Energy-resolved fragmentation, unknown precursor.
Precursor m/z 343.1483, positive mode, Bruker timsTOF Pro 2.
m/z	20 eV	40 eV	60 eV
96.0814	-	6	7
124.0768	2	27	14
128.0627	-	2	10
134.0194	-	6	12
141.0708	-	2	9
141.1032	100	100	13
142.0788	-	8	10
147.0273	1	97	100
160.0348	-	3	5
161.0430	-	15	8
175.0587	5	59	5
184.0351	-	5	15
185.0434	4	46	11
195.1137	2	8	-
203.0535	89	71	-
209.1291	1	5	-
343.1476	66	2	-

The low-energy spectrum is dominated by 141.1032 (C7H13N2O+), the high-energy spectrum by 147.0273 (C9H7S+).
{"adduct": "[M+H]+", "fragments": "203.0535 C12H11OS+; 185.0434 C12H9S+; 184.0351 C12H8S+; 175.0587 C11H11S+; 161.0430 C10H9S+; 147.0273 C9H7S+; 141.1032 C7H13N2O+; 134.0194 C8H6S+", "formula": "C19H22N2O2S", "name": "rac-(4aR,7aS)-1-[4-(1-benzothiophen-3-yl)butanoyl]-octahydro-1H-pyrrolo[3,4-b]pyridin-5-one", "smiles": "O=C1NCC2C1CCCN2C(=O)CCCc1csc2ccccc12"}
